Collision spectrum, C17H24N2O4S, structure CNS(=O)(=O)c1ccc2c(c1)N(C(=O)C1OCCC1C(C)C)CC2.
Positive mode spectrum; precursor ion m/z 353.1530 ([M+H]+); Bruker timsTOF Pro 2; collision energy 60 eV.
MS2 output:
67.054/149 = C5H7+; 71.049/102 = C4H7O+; 83.085/1000 = C6H11+;
89.039/109 = C7H5+; 91.054/285 = C7H7+; 93.070/149 = C7H9+;
95.086/566 = C7H11+; 113.096/194 = C7H13O+; 116.050/347 = C8H6N+;
117.057/477 = C8H7N+; 118.065/789 = C8H8N+; 119.072/134;
128.050/237 = C9H6N+; 130.065/146 = C9H8N+; 131.072/162;
145.052/249 = C9H7NO+; 146.060/130 = C9H8NO+; 156.080/150 = C11H10N+;
157.076/301; 160.062/104
